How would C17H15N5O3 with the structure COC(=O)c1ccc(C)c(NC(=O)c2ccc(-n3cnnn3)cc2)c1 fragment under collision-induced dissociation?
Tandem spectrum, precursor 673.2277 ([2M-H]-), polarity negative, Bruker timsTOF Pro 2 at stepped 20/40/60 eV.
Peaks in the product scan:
336.1115 100 C17H14N5O3-
117.0441 12
308.1043 11
116.0388 4
290.0936 3
Collision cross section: 255.5
